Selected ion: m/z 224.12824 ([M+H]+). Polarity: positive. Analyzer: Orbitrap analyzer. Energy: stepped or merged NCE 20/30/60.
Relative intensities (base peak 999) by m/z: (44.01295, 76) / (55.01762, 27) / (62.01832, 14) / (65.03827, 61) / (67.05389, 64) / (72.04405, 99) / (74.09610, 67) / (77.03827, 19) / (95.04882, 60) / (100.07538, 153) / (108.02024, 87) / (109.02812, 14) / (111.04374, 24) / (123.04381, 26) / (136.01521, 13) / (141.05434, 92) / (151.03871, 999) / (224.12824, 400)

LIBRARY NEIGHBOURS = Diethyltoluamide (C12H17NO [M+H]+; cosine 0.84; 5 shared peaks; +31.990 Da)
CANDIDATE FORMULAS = C12H17NO3 (+0.5 ppm), C10H19F2NS (+1.5 ppm), C7H18ClN5O (+4.4 ppm), C9H18FNO4 (-4.6 ppm)
FORMULA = C12H17NO3
NAME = Ethamivan
SMILES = CCN(CC)C(=O)c1ccc(O)c(OC)c1
